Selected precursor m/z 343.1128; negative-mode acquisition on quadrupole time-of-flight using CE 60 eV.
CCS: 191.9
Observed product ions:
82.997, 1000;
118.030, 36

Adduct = [M-H]-
Candidate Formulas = C18H20N2O3S (+1.8 ppm), C12H21N6O2PS (+4.8 ppm), C13H24ClF2N2O2P (-9.1 ppm); 80 CHNOPSFCl formulas within 10 ppm
Formula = C18H20N2O3S
Precursor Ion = C18H19N2O3S-
Fragments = 118.030 C7H4NO-, 82.997 C4H3S-
Smiles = O=C(NC1CCC(O)CC1)c1cccc(NC(=O)c2cccs2)c1
Name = N-{3-[(4-hydroxycyclohexyl)carbamoyl]phenyl}thiophene-2-carboxamide
